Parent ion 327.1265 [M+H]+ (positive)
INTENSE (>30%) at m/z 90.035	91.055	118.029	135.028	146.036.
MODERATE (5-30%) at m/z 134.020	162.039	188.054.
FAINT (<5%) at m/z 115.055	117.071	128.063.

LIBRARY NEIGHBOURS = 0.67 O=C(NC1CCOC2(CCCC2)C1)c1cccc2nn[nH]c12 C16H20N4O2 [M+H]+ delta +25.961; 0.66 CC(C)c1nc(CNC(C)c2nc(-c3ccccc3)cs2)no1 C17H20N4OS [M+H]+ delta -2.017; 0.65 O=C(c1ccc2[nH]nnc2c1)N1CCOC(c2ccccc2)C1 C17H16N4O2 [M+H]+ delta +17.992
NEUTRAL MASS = 326.1179
CANDIDATE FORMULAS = C11H20ClF5N2O (+2.4 ppm), C18H24Cl2O (-3.7 ppm), C17H15FN4O2 (+4.0 ppm), C12H16ClFN8 (+6.7 ppm), C12H18N6O3S (+9.5 ppm); 54 CHNOPSFCl formulas within 10 ppm
FORMULA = C17H15FN4O2
SMILES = O=C(c1cccc2nn[nH]c12)N1CCC(Oc2cccc(F)c2)C1
INSTRUMENT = Bruker timsTOF Pro 2
COLLISION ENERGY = 60 eV
CCS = 176.2
